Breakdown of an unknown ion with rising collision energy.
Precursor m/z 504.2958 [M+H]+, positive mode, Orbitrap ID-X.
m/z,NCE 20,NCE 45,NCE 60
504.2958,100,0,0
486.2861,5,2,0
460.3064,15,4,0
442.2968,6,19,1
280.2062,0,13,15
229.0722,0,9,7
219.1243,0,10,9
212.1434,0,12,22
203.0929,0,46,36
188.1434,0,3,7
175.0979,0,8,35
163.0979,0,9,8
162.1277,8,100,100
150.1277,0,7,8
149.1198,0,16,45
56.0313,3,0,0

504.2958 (C29H38N5O3+) is most intense at low collision energy but is overtaken by 162.1277 (C11H16N+) at high collision energy.
1. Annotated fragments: 460.3064 C28H38N5O+; 442.2968 C28H36N5+; 280.2062 C20H26N+; 212.1434 C15H18N+; 203.0929 C10H11N4O+; 175.0979 C9H11N4+; 162.1277 C11H16N+; 149.1198 C10H15N+
2. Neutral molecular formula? C29H37N5O3
3. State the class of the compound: Triazolopyrimidines
4. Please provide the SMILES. CCc1cc(CCC2(C3CCCC3)CC(O)=C(Cc3nc4nc(C)cc(C)n4n3)C(=O)O2)cc(CC)n1
5. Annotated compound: Filibuvir
